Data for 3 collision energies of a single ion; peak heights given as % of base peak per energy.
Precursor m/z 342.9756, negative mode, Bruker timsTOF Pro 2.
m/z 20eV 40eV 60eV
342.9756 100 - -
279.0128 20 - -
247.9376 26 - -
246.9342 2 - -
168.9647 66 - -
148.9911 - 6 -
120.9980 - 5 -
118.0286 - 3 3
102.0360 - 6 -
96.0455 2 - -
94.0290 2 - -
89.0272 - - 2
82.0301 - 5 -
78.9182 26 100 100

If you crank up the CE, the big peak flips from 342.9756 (C12H12BrN2O3S-) to 78.9182 (Br-).
Question: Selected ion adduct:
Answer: [M-H]-
Question: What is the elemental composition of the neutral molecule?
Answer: C12H13BrN2O3S
Question: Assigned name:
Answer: N-[(2-bromophenyl)methyl]-1-(4-methyl-1,2-oxazol-3-yl)methanesulfonamide
Question: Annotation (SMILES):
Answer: Cc1conc1CS(=O)(=O)NCc1ccccc1Br
